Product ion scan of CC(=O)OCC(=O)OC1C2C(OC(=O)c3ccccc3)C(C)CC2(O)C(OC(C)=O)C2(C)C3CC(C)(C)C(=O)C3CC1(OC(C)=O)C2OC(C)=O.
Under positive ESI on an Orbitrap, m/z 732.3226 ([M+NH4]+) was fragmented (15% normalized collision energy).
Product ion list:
mz[295.1695]=100, mz[355.1907]=92, mz[655.2748]=84, mz[313.1797]=27, mz[267.1743]=23, mz[277.1603]=17, mz[533.2372]=14, mz[337.1799]=14, mz[397.2011]=10
